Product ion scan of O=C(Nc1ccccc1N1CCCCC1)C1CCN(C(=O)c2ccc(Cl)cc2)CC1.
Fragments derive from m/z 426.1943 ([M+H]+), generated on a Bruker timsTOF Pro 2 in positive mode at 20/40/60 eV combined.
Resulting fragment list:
- Intense (over 30%): 138.995 [C7H4ClO+]	426.195 [C24H29ClN3O2+]
- Moderate (5 to 30%): 111.000 [C6H4Cl+]	175.124 [C11H15N2+]	177.139 [C11H17N2+]	222.069 [C12H13ClNO+]	408.184 [C24H27ClN3O+]
- Faint (up to 5%): 173.108 [C11H13N2+]	250.063 [C13H13ClNO2+]
Collision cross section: 199.5
